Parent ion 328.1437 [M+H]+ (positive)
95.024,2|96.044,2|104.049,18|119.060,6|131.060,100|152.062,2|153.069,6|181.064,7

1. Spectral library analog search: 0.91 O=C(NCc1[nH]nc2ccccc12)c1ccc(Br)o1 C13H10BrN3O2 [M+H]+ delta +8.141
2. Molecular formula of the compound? C21H17N3O
3. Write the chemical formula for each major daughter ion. 181.064 C13H9O+, 131.060 C8H7N2+, 104.049 C7H6N+
4. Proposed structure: O=C(NCc1cnn2ccccc12)c1ccc(-c2ccccc2)cc1
5. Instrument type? Orbitrap ID-X
6. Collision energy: NCE 60
